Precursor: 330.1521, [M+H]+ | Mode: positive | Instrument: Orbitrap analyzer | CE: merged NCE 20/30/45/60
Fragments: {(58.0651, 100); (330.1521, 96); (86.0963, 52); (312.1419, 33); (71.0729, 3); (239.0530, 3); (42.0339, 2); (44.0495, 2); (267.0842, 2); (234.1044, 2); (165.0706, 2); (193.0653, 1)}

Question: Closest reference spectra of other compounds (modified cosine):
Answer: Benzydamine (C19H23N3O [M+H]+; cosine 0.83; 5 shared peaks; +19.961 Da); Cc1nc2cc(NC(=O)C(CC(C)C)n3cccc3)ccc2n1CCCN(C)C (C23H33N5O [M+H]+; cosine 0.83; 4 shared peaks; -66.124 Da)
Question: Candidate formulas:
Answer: C19H23NO2S (-0.4 ppm), C12H26ClFN3O2P (+4.0 ppm), C10H23N3O9 (+4.2 ppm), C12H20FN7OS (+4.3 ppm), C14H18F3N5O (-4.6 ppm); 21 CHNOPSFCl formulas within 5 ppm
Question: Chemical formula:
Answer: C19H23NO2S
Question: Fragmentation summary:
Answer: 312.1419 C19H22NOS+; 86.0963 C5H12N+; 58.0651 C3H8N+
Question: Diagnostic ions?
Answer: 58.0651 = dimethyliminium
Question: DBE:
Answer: 9
Question: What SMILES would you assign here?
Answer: CN(C)CCCOc1ccc2c(c1)Sc1ccccc1CC2O
